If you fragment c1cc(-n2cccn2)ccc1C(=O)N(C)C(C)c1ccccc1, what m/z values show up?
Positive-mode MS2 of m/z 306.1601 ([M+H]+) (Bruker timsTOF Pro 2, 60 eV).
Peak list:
105.0701 100 C8H9+
77.0385 58 C6H5+
79.0543 42 C6H7+
103.0542 35 C8H7+
116.0497 35 C8H6N+
143.0605 28 C9H7N2+
171.0559 17 C10H7N2O+
142.0529 15 C9H6N2+
118.0653 11 C8H8N+
145.0767 10 C9H9N2+
91.0540 9 C7H7+
89.0387 9 C7H5+
115.0545 5 C9H7+
90.0340 2
Ion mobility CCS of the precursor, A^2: 175.6
